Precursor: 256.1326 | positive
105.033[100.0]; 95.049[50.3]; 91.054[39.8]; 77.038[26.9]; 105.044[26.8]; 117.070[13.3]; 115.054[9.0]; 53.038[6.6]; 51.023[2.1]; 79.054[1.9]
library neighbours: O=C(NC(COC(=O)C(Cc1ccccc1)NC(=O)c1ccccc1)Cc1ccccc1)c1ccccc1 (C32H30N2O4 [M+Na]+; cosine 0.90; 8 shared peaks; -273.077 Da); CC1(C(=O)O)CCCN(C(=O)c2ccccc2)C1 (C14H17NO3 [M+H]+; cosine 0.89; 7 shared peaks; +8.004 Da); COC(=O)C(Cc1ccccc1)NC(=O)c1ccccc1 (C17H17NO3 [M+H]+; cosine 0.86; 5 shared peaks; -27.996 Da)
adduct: [M+H]+
neutral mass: 255.1259
formula: C16H17NO2
fragments: 117.070 C9H9+, 115.054 C9H7+, 105.033 C7H5O+, 91.054 C7H7+, 77.038 C6H5+
class: Benzene and substituted derivatives / Phenethylamines
smiles: O=C(NC(CO)Cc1ccccc1)c1ccccc1
name: N-benzoylphenylalaninol
instrument: Orbitrap ID-X
collision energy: NCE 60%
